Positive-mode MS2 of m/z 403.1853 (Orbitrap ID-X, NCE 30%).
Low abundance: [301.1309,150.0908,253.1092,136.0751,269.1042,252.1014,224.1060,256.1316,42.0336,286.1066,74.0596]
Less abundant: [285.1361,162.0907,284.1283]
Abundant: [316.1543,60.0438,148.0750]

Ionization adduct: [M+H]+
Formula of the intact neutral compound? C21H26N2O6
What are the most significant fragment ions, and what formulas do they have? 316.1543 C18H22NO4+, 301.1309 C17H19NO4+, 285.1361 C17H19NO3+, 284.1283 C17H18NO3+, 150.0908 C9H12NO+, 148.0750 C9H10NO+, 60.0438 C2H6NO+
Based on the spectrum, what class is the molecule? Phenylpropanoids and polyketides > Stilbenes
What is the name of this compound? Ombrabulin
Output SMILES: COc1ccc(C=Cc2cc(OC)c(OC)c(OC)c2)cc1NC(=O)C(N)CO
